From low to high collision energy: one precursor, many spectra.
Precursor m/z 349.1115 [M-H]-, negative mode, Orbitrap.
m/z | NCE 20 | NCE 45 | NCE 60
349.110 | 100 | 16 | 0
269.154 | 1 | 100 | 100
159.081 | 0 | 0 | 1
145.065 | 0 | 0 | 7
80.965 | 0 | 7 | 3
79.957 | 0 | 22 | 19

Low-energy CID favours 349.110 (C18H21O5S-), whereas high-energy CID favours 269.154 (C18H21O2-).
FRAGMENTS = 269.154 C18H21O2-, 79.957 O3S-
FORMULA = C18H22O5S
NP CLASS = Terpenoids; Steroids
SMILES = CC12CCC3c4ccc(OS(=O)(=O)O)cc4CCC3C1CCC2=O
NAME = Estrone sulfate
